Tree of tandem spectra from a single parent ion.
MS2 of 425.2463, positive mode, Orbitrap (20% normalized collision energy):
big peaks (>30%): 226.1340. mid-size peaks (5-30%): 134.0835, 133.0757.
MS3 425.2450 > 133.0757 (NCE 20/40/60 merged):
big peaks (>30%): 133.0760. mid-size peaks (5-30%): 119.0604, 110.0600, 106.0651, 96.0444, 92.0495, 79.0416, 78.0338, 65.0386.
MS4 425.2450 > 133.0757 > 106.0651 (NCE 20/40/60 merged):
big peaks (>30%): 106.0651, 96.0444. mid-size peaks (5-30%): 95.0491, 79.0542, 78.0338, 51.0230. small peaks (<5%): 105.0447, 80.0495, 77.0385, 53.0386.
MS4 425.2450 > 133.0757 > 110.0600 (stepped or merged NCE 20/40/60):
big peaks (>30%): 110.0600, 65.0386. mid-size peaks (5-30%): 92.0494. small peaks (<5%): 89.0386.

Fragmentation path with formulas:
C26H29N6+ -(C18H20N4)-> C8H9N2+ -(CHN)-> C7H8N+
Adduct	[M+H]+
Formula	C26H28N6
Smiles	c1ccc(CN(CCN(Cc2ccccn2)Cc2ccccn2)Cc2ccccn2)nc1
Name	TPEN
